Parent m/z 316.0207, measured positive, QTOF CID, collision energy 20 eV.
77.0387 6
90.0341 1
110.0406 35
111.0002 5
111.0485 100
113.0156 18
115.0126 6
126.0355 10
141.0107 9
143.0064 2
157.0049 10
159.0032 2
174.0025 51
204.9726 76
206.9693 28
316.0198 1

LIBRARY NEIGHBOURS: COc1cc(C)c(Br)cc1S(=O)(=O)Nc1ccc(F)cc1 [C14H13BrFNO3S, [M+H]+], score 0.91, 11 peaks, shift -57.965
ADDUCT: [M+H]+
FORMULA: C13H11ClFNO3S
FRAGMENTS: 204.9726 C7H6ClO3S+; 174.0025 C6H5FNO2S+; 141.0107 C7H6ClO+; 113.0156 C6H6Cl+; 110.0406 C6H5FN+
DIAGNOSTIC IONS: 77.0387 = phenyl
GROUPS: methoxy; aniline nitrogen; sulfonamide; benzene ring; aryl fluoride; aryl chloride
SMILES: Clc1ccc(OC)c(S(=O)(=O)Nc2ccccc2F)c1
